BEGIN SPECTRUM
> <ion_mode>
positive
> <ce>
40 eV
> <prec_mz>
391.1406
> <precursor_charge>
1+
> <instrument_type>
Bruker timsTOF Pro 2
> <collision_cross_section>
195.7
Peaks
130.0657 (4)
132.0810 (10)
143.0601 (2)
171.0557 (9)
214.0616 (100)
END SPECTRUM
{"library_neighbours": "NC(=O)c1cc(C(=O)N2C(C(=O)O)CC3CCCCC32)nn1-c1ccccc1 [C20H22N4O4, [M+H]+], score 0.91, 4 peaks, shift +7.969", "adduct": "[M+H]+", "formula": "C21H18N4O4", "fragments": "214.0616 C11H8N3O2+, 171.0557 C10H7N2O+, 132.0810 C9H10N+, 130.0657 C9H8N+", "groups": "carboxylic acid, amide, benzene ring, pyrazole", "name": "2-(5-carbamoyl-1-phenyl-1H-pyrazole-3-carbonyl)-1,2,3,4-tetrahydroisoquinoline-3-carboxylic acid", "smiles": "NC(=O)c1cc(C(=O)N2Cc3ccccc3CC2C(=O)O)nn1-c1ccccc1"}
